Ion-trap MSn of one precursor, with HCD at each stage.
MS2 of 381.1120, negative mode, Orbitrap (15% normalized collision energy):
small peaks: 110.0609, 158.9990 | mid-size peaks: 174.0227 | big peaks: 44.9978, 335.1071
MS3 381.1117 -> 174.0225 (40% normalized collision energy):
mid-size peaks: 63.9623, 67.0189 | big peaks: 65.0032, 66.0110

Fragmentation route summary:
C17H21N2O6S- -(C11H13NO3)-> C6H8NO3S-
{"adduct": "[M+HCOO]-", "formula": "C16H20N2O4S", "smiles": "CN(C)S(=O)(=O)c1ccc(C(=O)NCCCc2ccccc2)o1"}
